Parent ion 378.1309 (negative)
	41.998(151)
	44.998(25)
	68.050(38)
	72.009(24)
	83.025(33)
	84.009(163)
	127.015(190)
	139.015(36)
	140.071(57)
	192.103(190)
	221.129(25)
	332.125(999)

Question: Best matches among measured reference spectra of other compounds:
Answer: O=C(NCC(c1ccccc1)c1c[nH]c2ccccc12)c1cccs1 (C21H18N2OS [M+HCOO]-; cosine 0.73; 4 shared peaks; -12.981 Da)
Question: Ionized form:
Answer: [M+HCOO]-
Question: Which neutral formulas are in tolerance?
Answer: C16H19N3O5 (+0.7 ppm), C16H25ClFNOS (-0.7 ppm), C13H23ClF3NO3 (+2.5 ppm), C14H24NO6P (-4.3 ppm); 28 CHNOPSFCl formulas within 5 ppm
Question: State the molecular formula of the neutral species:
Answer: C16H19N3O5
Question: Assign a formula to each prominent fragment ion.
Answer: 332.125 C16H18N3O5-, 192.103 C11H14NO2-, 127.015 C4H3N2O3-
Question: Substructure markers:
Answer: 41.998 = cyanate
Question: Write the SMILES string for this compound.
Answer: O=C(NC1C2CN(C(=O)c3coc(=O)[nH]3)CC21)C1CC2CCC1O2
Question: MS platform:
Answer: Orbitrap ID-X, MSn scans merged into one pseudo-MS2
Question: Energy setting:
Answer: stepped or merged NCE 15/20/40/60
